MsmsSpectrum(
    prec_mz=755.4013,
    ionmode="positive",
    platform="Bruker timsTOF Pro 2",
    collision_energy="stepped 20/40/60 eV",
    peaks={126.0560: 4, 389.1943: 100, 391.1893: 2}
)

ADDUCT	[2M+Na]+
FORMULA	C21H26N4O2
FRAGMENTS	389.1943 C21H26N4NaO2+
GROUPS	amide; tertiary amine; benzene ring; pyridine; piperazine
SMILES	Cc1ccc(C(=O)N2CCN(CC(=O)Nc3c(C)cccc3C)CC2)cn1
